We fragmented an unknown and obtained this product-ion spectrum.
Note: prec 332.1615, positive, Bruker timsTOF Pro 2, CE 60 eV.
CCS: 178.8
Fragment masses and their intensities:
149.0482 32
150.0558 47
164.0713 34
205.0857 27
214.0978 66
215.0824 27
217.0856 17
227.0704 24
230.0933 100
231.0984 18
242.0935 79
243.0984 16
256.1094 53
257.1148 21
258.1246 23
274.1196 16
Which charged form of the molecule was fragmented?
[M+H]+
PRECURSOR_FORMULA:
C17H22N3O4+
Exercise: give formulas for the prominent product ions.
242.0935 C13H12N3O2+; 230.0933 C12H12N3O2+; 214.0978 C12H12N3O+
Propose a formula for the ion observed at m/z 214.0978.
C12H12N3O+
What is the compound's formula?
C17H21N3O4
What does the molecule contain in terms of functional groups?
ester; methoxy; benzene ring
SMILES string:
COC(=O)C1CCc2nnc(-c3ccc(OC)cc3OC)n2CC1
Compound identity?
methyl 3-(2,4-dimethoxyphenyl)-5H,6H,7H,8H,9H-[1,2,4]triazolo[4,3-a]azepine-7-carboxylate
